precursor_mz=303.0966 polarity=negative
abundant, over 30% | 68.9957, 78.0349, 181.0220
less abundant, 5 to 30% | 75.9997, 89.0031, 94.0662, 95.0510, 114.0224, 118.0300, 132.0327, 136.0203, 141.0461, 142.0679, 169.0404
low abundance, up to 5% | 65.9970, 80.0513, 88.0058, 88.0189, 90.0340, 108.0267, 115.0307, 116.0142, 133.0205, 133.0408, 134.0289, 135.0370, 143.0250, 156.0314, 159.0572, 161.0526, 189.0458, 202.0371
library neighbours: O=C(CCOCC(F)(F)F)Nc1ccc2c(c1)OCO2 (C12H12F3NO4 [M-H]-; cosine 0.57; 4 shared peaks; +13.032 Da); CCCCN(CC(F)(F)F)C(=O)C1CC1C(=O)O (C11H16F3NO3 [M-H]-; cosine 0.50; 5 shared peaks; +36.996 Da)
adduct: [M-H]-
neutral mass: 304.1035
candidate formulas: C15H19ClF2O2 (-0.9 ppm), C13H15F3N2O3 (+1.3 ppm), C9H22FN2O4PS (+5.5 ppm), C14H22FO2PS (-7.7 ppm), C19H13FN2O (+8.8 ppm); 47 CHNOPSFCl formulas within 10 ppm
formula: C13H15F3N2O3
fragments: 181.0220 C8H3F2N2O-; 132.0327 C7H4N2O-; 94.0662 C6H8N-; 78.0349 C5H4N-; 68.9957 CF3-
smiles: CCC(C)C(NC(=O)c1ccnc(C(=O)O)c1)C(F)(F)F
instrument: Bruker timsTOF Pro 2
collision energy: 60 eV
ccs: 163.3
